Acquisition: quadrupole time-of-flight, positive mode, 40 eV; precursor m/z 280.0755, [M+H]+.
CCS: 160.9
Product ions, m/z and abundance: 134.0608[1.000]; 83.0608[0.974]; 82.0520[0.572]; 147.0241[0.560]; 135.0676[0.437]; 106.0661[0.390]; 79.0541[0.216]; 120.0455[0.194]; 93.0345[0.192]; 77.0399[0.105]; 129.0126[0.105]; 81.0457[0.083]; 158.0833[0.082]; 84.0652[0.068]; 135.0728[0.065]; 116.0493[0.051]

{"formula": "C12H13N3O3S", "smiles": "Cc1[nH]ncc1S(=O)(=O)N1CCOc2ccccc21"}
